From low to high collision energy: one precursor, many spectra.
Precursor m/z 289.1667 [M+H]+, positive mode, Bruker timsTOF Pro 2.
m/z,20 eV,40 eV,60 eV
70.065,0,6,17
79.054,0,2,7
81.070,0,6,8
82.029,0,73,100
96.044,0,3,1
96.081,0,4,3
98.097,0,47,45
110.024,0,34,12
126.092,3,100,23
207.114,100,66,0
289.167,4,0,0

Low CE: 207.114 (C11H15N2O2+) most intense. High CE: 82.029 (C4H4NO+) most intense.
Fragment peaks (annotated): 207.114 C11H15N2O2+; 126.092 C7H12NO+; 110.024 C5H4NO2+; 98.097 C6H12N+; 82.029 C4H4NO+; 70.065 C4H8N+
Deduce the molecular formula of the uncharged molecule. C15H20N4O2
Suggested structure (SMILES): Cc1cnn(CC2CCCCN2C(=O)c2cc(C)no2)c1
